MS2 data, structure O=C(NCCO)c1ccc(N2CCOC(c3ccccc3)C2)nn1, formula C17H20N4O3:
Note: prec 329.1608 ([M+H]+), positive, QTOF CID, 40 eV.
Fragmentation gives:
- INTENSE [above 30% of base peak]: 148.0513 [C7H6N3O+],240.1030,141.0703,209.1038 [C9H13N4O2+],268.1085 [C15H14N3O2+],122.0724 [C6H8N3+],329.1604 [C17H21N4O3+],91.0547 [C7H7+],224.0817 [C13H10N3O+],167.0748,166.0619 [C7H8N3O2+]
- MODERATE [5-30%]: 168.0803,120.0452,93.0456,70.0290 [C3H4NO+],129.0700 [C10H9+],196.0875 [C12H10N3+],120.0570 [C6H6N3+],118.0659 [C8H8N+]
